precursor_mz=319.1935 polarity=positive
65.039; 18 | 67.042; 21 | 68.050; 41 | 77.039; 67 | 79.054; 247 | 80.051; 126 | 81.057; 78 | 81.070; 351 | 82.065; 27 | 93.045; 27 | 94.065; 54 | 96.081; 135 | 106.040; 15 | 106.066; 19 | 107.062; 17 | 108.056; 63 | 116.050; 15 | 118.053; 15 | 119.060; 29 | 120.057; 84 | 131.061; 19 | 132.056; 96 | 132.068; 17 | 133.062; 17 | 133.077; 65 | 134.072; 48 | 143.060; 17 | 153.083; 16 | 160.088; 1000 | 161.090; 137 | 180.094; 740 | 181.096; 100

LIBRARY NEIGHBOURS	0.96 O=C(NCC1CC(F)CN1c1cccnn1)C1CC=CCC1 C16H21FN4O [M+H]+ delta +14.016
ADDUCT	[M+H]+
CANDIDATE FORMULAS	C17H23FN4O (+2.0 ppm), C15H28FN2O2P (-3.2 ppm), C17H31FS2 (+3.5 ppm), C16H28ClFN2O (-3.8 ppm), C20H22N4 (+5.6 ppm); 18 CHNOPSFCl formulas within 10 ppm
FORMULA	C17H23FN4O
FRAGMENTS	180.094 C9H11FN3+; 81.070 C6H9+; 79.054 C6H7+
GROUPS	amide; pyrrolidine
SMILES	CN(CC1CC(F)CN1c1cccnn1)C(=O)C1CC=CCC1
INSTRUMENT	Bruker timsTOF Pro 2
COLLISION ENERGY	60 eV
CCS	175.0
